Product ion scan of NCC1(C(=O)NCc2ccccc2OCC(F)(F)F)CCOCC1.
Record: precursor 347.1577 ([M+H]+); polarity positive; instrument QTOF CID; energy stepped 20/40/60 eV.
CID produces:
large, > 30 % at m/z 347.158 [C16H22F3N2O3+], 189.053 [C9H8F3O+], 91.055.
medium, 5–30 % at m/z 206.079 [C9H11F3NO+].
small, ≤ 5 % at m/z 330.131 [C16H19F3NO3+], 318.132 [C15H19F3NO3+], 218.079 [C10H11F3NO+], 97.066 [C6H9O+].
CCS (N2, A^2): 175.8
